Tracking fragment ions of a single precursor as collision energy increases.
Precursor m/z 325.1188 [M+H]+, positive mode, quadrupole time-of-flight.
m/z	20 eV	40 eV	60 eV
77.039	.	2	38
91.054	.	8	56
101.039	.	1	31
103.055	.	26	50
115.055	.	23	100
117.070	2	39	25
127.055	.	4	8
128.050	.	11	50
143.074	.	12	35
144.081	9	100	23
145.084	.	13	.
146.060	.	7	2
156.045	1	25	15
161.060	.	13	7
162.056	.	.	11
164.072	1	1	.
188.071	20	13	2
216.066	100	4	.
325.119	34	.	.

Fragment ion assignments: 216.066 C12H10NO3+, 188.071 C11H10NO2+, 162.056 C9H8NO2+, 156.045 C10H6NO+, 144.081 C10H10N+, 143.074 C10H9N+, 128.050 C9H6N+, 101.039 C8H5+. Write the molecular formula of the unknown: C18H16N2O4. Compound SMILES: COC(=O)c1ccc(-c2nc(Cn3cccc(C)c3=O)co2)cc1.
